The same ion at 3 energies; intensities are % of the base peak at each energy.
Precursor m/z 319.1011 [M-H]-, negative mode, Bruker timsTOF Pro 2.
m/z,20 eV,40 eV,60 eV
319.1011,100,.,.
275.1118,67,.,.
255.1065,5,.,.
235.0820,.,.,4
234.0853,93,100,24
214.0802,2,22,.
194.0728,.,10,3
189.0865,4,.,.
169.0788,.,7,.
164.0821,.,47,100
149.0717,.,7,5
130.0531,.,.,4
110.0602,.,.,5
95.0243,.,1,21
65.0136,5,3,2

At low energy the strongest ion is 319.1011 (C12H14F3N4O3-), but at high energy 164.0821 (C8H10N3O-) outgrows it.
Fragments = 275.1118 C11H14F3N4O-, 164.0821 C8H10N3O-, 95.0243 C4H3N2O-
Formula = C12H15F3N4O3
Smiles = O=C(O)c1cc(NC(=O)C2CCCN(CC(F)(F)F)C2)n[nH]1
